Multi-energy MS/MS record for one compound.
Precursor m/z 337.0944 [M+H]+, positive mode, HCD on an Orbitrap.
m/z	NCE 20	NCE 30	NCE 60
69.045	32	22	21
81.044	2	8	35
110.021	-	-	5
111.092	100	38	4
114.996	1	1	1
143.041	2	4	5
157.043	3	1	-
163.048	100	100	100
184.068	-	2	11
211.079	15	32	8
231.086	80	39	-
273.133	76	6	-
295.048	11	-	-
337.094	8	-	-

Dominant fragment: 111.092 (C6H11N2+) at low energy, 163.048 (C6H6F3N2+) at high energy.
Note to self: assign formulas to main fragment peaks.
295.048 C9H10F3N4O2S+; 163.048 C6H6F3N2+; 111.092 C6H11N2+; 81.044 C4H5N2+; 69.045 C3H5N2+
Formula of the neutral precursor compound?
C12H15F3N4O2S
What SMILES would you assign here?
CC(C)n1ccnc1S(=O)(=O)Cc1cc(C(F)(F)F)nn1C
